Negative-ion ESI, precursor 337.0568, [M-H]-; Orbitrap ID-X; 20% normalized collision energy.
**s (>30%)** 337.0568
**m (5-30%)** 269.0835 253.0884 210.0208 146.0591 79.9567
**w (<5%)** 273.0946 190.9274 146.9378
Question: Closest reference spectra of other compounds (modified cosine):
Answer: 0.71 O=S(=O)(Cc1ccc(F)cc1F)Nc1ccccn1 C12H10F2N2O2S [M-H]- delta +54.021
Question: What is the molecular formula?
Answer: C14H12F2N4O2S
Question: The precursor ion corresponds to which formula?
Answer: C14H11F2N4O2S-
Question: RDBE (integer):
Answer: 10
Question: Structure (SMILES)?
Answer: n1c(C)cc2ncc(NS(=O)(=O)Cc3cc(F)ccc3F)cn12
